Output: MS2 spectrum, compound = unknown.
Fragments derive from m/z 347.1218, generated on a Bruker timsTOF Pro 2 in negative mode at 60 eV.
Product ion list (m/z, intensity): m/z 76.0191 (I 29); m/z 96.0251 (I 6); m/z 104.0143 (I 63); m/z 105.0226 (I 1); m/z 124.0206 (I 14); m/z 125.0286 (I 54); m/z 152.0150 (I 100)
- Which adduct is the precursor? [M-H]-
- Monoisotopic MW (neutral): 348.1285
- Precursor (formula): C18H17F2N2O3-
- Identify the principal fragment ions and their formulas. 152.0150 C7H3FNO2-; 125.0286 C6H4FNO-; 124.0206 C6H3FNO-; 104.0143 C6H2NO-; 96.0251 C5H3FN-; 76.0191 C5H2N-
- Which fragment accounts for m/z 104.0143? C6H2NO-
- Lost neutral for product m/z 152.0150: C11H14FNO
- What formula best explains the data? C18H18F2N2O3
- What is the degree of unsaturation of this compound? 10
- Which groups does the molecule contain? amide; benzene ring; aryl fluoride
- Which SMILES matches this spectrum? CC(=O)NC(C)C(=O)Nc1ccc(OCc2cccc(F)c2)c(F)c1
